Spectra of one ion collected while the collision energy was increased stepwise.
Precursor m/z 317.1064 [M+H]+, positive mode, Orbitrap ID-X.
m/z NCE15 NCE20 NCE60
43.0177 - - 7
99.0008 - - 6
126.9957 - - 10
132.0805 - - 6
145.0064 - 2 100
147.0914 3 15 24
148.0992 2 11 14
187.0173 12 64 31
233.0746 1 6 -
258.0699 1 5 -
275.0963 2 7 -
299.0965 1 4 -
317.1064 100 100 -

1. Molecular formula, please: C15H16N4O2S
2. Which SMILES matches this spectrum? O=C(Nc1ccc2c(c1)N(C)CC2)c1csc(NC(C)=O)n1
